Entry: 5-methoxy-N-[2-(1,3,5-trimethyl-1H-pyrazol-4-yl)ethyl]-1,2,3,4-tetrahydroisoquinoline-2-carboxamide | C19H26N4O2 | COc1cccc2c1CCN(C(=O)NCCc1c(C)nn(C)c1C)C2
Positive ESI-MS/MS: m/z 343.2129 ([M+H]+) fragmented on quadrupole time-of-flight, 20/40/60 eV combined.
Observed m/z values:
+++ (30-100%): 137.108	164.108	175.064	180.114	190.087	343.213
++ (5-30%): 91.054	117.070	135.081	144.081	172.077
Collision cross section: 169.9
